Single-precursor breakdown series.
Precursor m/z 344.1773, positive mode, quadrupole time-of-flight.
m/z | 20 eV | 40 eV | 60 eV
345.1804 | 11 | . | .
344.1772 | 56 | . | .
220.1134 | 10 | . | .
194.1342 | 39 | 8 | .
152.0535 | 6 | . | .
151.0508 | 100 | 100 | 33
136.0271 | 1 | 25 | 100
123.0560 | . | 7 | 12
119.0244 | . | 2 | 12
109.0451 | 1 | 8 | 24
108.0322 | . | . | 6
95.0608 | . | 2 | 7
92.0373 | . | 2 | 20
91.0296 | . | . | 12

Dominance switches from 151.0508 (C7H7N2O2+) to 136.0271 (C6H4N2O2+) across the collision energy range.
1. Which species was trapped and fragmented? [M+H]+
2. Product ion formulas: 194.1342 C12H17FN+; 151.0508 C7H7N2O2+; 136.0271 C6H4N2O2+; 119.0244 C6H3N2O+; 109.0451 C7H6F+; 92.0373 C5H4N2+; 91.0296 C5H3N2+
3. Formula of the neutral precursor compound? C19H22FN3O2
4. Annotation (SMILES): C1(Cc2cccc(F)c2)CCN(C(=O)Nc2cccnc2OC)CC1
